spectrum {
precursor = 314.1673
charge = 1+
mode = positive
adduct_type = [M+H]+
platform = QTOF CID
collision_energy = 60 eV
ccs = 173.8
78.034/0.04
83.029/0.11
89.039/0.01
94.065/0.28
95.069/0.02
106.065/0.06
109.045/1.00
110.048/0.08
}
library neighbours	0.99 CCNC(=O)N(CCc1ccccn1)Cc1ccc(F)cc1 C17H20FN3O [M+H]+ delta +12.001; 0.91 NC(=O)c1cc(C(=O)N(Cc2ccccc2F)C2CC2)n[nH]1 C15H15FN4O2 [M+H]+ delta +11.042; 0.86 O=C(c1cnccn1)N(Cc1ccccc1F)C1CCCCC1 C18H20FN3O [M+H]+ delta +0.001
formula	C18H20FN3O
fragments	109.045 C7H6F+; 106.065 C7H8N+; 94.065 C6H8N+; 78.034 C5H4N+
smiles	O=C(NC1CC1)N(CCc1ccccn1)Cc1ccc(F)cc1
name	3-cyclopropyl-1-[(4-fluorophenyl)methyl]-1-[2-(pyridin-2-yl)ethyl]urea
